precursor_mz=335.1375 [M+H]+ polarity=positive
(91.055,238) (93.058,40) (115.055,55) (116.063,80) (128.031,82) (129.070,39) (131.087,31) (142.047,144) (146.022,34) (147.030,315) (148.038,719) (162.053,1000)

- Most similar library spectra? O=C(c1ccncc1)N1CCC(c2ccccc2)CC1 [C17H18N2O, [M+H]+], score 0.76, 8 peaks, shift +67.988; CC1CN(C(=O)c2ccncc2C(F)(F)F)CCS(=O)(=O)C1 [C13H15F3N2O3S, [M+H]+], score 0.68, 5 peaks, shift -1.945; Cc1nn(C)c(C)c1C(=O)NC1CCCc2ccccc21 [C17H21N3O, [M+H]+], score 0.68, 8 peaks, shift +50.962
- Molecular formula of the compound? C18H17F3N2O
- formula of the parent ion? C18H18F3N2O+
- Top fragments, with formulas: 148.038 C6H5F3N+, 147.030 C6H4F3N+, 129.070 C10H9+
- Anyone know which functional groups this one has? amide; benzene ring; pyridine; trifluoromethyl
- Inferred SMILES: CN(C(=O)c1ccncc1C(F)(F)F)C1CC(c2ccccc2)C1
- Which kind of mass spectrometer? Bruker timsTOF Pro 2
- CE: 60 eV
- Collision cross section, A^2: 182.6
